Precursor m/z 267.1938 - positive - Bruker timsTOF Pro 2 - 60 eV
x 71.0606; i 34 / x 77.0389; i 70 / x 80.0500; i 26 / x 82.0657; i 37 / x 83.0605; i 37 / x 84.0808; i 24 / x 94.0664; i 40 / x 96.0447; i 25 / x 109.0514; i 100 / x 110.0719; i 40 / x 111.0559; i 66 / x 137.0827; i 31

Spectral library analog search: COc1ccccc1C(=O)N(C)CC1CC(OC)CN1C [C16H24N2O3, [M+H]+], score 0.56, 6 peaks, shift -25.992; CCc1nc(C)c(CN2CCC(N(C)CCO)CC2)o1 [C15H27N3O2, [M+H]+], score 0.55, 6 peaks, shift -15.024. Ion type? [M+H]+. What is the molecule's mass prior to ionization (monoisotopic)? 266.1855. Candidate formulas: C10H27N4O2P (-2.4 ppm), C12H22N6O (+3.8 ppm), C17H24F2 (+7.2 ppm); 10 CHNOPSFCl formulas within 10 ppm. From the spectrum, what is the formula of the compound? C12H22N6O. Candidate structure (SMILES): CN(C)C(CNC(=O)c1cn(CCN)nn1)C1CC1.
